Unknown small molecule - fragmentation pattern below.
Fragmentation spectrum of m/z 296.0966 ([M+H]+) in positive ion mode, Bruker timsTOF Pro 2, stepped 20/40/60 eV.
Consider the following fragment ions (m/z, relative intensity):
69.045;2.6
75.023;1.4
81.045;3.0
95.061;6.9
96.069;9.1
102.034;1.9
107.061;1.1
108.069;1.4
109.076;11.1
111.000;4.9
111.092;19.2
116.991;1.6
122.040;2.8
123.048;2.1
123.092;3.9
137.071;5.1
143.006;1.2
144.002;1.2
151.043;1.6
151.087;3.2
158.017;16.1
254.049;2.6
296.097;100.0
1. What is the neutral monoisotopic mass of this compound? 295.0888
2. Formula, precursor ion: C14H16ClFN3O+
3. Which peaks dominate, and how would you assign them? 158.017 C7H6ClFN+; 137.071 C7H9N2O+; 123.092 C7H11N2+; 111.092 C6H11N2+; 111.000 C6H4Cl+; 109.076 C6H9N2+; 96.069 C5H8N2+; 95.061 C5H7N2+
4. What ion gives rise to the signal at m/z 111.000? C6H4Cl+
5. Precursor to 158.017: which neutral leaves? C7H10N2O
6. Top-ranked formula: C14H15ClFN3O
7. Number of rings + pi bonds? 8
8. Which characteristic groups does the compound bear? amide; benzene ring; imidazole; aryl fluoride; aryl chloride
9. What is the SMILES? CC(C)c1nccn1CC(=O)Nc1cc(Cl)ccc1F
